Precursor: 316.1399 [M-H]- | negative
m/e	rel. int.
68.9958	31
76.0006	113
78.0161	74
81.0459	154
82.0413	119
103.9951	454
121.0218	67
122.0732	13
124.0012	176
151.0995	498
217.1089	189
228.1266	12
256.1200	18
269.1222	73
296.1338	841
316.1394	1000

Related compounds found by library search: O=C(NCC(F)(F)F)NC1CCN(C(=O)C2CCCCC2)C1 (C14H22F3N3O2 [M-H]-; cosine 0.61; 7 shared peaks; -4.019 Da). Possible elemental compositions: C15H22ClF2N3 (+0.5 ppm), C14H23NO7 (-0.9 ppm), C8H24FN7OS2 (+1.3 ppm), C13H18F3N5O (+2.6 ppm), C13H21F2N5S (-4.4 ppm); 31 CHNOPSFCl formulas within 10 ppm. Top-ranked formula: C13H18F3N5O. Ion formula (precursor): C13H17F3N5O-. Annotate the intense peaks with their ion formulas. 296.1338 C13H16F2N5O-; 217.1089 C11H13N4O-; 103.9951 C3F2NO-. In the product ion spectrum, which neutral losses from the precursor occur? FH (hydrogen fluoride) to 296.1338. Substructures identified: urea; piperidine; trifluoromethyl. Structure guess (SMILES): c1(C2CCCN(C(=O)NCC(F)(F)F)C2)nncn1C1CC1. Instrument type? Bruker timsTOF Pro 2. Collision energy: 20/40/60 eV combined. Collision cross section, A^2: 165.7.
